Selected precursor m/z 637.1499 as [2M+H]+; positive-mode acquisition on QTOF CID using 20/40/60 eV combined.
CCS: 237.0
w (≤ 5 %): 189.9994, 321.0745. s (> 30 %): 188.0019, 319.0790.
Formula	C12H18N2O4S2
Smiles	CCC1CN(C(=O)c2cc(S(N)(=O)=O)oc2C)CCS1
